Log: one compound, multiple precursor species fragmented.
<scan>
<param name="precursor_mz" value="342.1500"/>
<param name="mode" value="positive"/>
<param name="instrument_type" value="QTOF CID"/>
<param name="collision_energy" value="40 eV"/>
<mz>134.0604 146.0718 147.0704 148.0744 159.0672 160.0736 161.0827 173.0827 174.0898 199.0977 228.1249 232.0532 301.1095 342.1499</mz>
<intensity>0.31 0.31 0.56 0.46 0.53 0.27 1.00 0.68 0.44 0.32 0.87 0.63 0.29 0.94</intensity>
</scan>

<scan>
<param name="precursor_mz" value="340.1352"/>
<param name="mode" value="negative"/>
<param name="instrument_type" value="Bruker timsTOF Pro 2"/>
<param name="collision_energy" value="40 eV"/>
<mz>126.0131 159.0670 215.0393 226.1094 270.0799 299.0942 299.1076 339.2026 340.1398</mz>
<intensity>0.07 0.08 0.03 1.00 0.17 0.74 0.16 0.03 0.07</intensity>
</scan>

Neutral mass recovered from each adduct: 341.1427 from 342.1500 as [M+H]+; 341.1425 from 340.1352 as [M-H]-.
- What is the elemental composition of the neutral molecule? C16H19N7S
- Main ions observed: from the [M+H]+ precursor, 232.0532 C9H8N6S+; 174.0898 C9H10N4+; 161.0827 C8H9N4+; 148.0744 C7H8N4+; 146.0718 C8H8N3+
- SMILES: c1nc(Sc2nnc(C3CCNCC3)n2C2CC2)c2cc[nH]c2n1
